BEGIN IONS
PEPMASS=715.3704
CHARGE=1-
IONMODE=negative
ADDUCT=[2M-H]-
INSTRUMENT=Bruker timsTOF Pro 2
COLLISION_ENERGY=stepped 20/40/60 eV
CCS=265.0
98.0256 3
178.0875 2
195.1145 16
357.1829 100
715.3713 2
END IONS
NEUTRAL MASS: 358.1893
FORMULA: C20H26N2O4
FRAGMENTS: 357.1829 C20H25N2O4-, 195.1145 C10H15N2O2-, 98.0256 C4H4NO2-
NAME: 2-benzyl-3-[(1-cyclopentyl-5-oxopyrrolidin-3-yl)formamido]propanoic acid
SMILES: O=C(O)C(CNC(=O)C1CC(=O)N(C2CCCC2)C1)Cc1ccccc1
